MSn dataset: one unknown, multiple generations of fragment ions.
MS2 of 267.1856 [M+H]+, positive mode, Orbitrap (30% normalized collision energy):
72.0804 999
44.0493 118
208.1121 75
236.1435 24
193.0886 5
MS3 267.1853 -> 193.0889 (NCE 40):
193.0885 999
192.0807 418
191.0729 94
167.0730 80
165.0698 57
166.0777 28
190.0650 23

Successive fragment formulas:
C18H23N2+ -(C4H12N)-> C14H11N+
formula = C18H22N2
name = desipramine
smiles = CNCCCN1c2ccccc2CCc2ccccc21
